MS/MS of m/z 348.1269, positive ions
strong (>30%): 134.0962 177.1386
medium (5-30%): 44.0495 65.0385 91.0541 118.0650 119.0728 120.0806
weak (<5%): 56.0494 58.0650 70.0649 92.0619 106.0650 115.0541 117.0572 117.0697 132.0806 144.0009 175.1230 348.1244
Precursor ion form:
[M+H]+
Possible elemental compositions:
C18H19ClFN3O (-1.3 ppm), C11H18F5N5S (-2.0 ppm), C16H23F2NOS2 (+2.0 ppm); 33 CHNOPSFCl formulas within 5 ppm
Provide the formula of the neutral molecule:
C18H19ClFN3O
Canonical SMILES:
Cc1ccccc1N1CCN(C(=O)Nc2ccc(F)c(Cl)c2)CC1
Instrument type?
Orbitrap ID-X, MSn scans merged into one pseudo-MS2
Collision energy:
NCE 15/20/40/60 merged
